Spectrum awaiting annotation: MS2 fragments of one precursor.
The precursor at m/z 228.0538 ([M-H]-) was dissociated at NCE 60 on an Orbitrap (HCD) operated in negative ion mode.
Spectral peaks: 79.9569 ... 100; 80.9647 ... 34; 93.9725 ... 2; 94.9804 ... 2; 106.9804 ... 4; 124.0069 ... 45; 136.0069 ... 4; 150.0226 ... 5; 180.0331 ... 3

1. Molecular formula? C6H15NO6S
2. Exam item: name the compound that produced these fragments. TES
3. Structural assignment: C(O)C(CO)(CO)NCCS(=O)(=O)O
